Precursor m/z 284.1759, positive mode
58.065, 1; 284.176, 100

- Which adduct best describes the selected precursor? [M+H]+
- Candidate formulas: C9H23ClFN7 (-0.4 ppm), C17H21N3O (+0.6 ppm), C7H19F2N9O (+2.0 ppm), C9H25N5O3S (+2.9 ppm), C14H22FN3O2 (-3.5 ppm)
- Neutral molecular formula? C17H21N3O
- What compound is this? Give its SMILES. CN1CCCC2CN(C(=O)c3cccc(C#N)c3)CCC21
- Instrument: Orbitrap ID-X
- Energy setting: NCE 20
